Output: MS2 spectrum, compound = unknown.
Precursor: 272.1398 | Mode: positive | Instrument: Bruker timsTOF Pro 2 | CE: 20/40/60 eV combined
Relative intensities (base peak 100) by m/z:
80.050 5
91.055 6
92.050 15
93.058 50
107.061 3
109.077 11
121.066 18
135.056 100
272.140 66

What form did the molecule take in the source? [M+H]+
Elemental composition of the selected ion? C15H18N3O2+
Identify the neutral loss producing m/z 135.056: C8H11NO
Identify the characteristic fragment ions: 91.055 = benzyl/tropylium
What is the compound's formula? C15H17N3O2
How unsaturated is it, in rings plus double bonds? 9
Structural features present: methoxy; urea; benzene ring; pyridine
SMILES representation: C(NC(=O)NCc1cccnc1)c1cccc(OC)c1
Identify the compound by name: 3-[(3-methoxyphenyl)methyl]-1-[(pyridin-3-yl)methyl]urea
